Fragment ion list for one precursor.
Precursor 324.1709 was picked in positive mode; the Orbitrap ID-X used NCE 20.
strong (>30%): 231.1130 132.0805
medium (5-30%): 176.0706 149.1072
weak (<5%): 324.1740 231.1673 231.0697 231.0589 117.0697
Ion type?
[M+H]+
Molecular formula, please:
C19H21N3O2
Compound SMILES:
CC(=NNC(=O)CCC(=O)Nc1ccccc1)c1ccc(C)cc1
